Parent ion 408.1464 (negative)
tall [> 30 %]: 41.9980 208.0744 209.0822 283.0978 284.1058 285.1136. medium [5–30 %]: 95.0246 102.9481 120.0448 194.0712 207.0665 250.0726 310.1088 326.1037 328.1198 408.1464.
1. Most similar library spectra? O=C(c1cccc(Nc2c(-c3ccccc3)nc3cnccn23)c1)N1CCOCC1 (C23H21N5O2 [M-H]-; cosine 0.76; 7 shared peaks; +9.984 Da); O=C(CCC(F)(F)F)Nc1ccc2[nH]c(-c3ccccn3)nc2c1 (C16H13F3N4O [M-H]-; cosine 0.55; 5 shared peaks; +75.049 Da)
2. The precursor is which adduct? [M-H]-
3. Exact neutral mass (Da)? 409.1539
4. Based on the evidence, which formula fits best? C24H19N5O2
5. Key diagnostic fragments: 41.9980 = cyanate
6. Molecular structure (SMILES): O=C(NCc1ccco1)c1cccc(Nc2c(-c3ccccc3)nc3cnccn23)c1
7. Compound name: N-[(FURAN-2-YL)METHYL]-3-({2-PHENYLIMIDAZO[1,2-A]PYRAZIN-3-YL}AMINO)BENZAMIDE
8. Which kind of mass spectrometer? Orbitrap ID-X
9. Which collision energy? NCE 60
